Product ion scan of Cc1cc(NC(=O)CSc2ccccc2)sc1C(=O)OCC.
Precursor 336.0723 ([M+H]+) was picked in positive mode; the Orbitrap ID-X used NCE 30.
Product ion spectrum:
186.0582,100; 158.0268,21; 114.0370,19; 123.0261,18; 140.0163,13; 113.0292,9; 109.0884,5; 236.0484,4; 142.0684,4
